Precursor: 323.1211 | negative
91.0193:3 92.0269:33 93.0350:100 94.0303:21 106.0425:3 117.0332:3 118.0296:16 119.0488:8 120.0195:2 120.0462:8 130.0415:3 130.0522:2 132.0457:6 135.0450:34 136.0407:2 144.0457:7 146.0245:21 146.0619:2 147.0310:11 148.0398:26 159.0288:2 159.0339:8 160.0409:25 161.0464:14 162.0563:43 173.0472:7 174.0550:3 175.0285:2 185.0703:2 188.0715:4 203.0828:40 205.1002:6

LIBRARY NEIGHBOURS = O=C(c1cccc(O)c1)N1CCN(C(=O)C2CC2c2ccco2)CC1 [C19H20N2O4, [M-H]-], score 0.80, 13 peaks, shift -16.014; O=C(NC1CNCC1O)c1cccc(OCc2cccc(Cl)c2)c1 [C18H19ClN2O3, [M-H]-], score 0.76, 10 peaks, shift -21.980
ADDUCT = [M-H]-
CANDIDATE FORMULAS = C16H18F2N2O3 (-0.5 ppm), C18H22ClFO2 (-2.7 ppm), C12H14F2N8O (+7.8 ppm); 51 CHNOPSFCl formulas within 10 ppm
FORMULA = C16H18F2N2O3
FRAGMENTS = 203.0828 C11H11N2O2-; 162.0563 C9H8NO2-; 135.0450 C8H7O2-; 93.0350 C6H5O-; 92.0269 C6H4O-
SMILES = O=C(c1cccc(O)c1)N1CCN(C(=O)C2CC2C(F)F)CC1
INSTRUMENT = Bruker timsTOF Pro 2
COLLISION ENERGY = 60 eV
CCS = 181.4
